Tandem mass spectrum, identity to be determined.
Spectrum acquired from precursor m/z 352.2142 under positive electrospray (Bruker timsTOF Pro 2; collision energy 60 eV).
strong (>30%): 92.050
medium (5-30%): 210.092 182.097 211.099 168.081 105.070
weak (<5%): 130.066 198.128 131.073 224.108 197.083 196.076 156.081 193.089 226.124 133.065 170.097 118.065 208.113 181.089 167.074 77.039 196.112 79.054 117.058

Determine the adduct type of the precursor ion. [M+H]+
Monoisotopic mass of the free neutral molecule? 351.2059
What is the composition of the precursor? C20H26N5O+
Interpreted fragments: 210.092 C14H12NO+; 182.097 C13H12N+; 168.081 C12H10N+; 105.070 C8H9+; 92.050 C6H6N+
Fragment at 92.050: C6H6N+
Interpret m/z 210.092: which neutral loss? C6H14N4
Best-fit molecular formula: C20H25N5O
Unsaturation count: 11
Functional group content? tertiary amine, benzene ring, pyridine
Structure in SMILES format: C(c1cc(C)c(OCc2ccccn2)c(C)c1)N(C)Cc1nncn1C
So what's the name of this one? ({3,5-dimethyl-4-[(pyridin-2-yl)methoxy]phenyl}methyl)(methyl)[(4-methyl-4H-1,2,4-triazol-3-yl)methyl]amine
